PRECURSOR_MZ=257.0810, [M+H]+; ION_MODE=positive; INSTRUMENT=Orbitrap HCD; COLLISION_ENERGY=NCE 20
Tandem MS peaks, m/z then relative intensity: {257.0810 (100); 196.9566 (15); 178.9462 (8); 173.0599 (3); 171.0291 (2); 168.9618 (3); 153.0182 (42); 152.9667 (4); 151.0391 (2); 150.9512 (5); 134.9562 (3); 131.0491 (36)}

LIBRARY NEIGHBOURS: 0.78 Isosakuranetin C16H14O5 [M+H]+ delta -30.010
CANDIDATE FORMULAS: C15H12O4 (+0.6 ppm), C8H12N6O2S (-2.0 ppm), C9H18Cl2N2O2 (-3.2 ppm), C8H9F5N4 (-4.0 ppm), C9H13N4O3P (+4.7 ppm); 14 CHNOPSFCl formulas within 5 ppm
FORMULA: C15H12O4
SMILES: c1ccccc1C=CC(=O)c1c(O)cc(O)cc1O
NAME: Pinocembrin chalcone
REPORTED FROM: Populus szechuanica, Populus laurifolia, Piper lanceifolium, Helichrysum acutatum, among others
